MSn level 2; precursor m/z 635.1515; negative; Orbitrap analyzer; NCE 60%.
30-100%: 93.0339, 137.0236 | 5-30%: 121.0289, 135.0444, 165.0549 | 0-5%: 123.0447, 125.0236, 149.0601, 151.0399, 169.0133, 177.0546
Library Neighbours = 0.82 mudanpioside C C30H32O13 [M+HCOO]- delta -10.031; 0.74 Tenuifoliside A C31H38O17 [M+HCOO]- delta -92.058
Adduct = [M+Cl]-
Formula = C30H32O13
Fragments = 165.0549 C9H9O3-; 137.0236 C7H5O3-; 135.0444 C8H7O2-; 121.0289 C7H5O2-; 93.0339 C6H5O-
Class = Prenol lipids
Np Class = Terpenoids / Monoterpenoids / Pinane monoterpenoids
Smiles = CC12CC3(O)OC(O1)C1(COC(=O)c4ccc(O)cc4)C3CC21OC1OC(COC(=O)c2ccccc2)C(O)C(O)C1O
Name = Benzoyloxypaeoniflorin
Main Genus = Paeonia
